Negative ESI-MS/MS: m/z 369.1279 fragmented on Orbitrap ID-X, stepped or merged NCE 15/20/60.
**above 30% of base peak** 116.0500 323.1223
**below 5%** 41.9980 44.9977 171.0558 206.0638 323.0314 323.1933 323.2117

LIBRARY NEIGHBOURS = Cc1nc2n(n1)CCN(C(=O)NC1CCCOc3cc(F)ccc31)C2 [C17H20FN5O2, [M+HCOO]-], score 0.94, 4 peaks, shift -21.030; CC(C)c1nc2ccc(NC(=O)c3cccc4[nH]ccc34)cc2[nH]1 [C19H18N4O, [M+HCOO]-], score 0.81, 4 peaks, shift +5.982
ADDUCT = [M+HCOO]-
FORMULA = C19H20N2OS
NEUTRAL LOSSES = CH2O2 (formic acid from the adduct) to 323.1223
GROUPS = amide, benzene ring, indole, thiophene
SMILES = O=C(NCC1(c2ccsc2)CCCC1)c1cc2ccccc2[nH]1
